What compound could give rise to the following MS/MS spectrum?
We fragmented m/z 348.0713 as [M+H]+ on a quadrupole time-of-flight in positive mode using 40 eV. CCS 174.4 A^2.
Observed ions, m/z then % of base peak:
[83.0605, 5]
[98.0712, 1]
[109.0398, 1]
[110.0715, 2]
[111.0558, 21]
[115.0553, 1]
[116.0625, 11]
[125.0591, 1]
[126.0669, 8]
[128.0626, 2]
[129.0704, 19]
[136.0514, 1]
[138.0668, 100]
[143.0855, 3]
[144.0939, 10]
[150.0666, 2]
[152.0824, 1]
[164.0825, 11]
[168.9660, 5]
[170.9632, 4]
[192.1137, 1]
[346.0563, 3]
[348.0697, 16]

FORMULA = C16H18BrN3O
SMILES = O=c1c(N2CCC(c3cccc(Br)c3)CC2)nccn1C
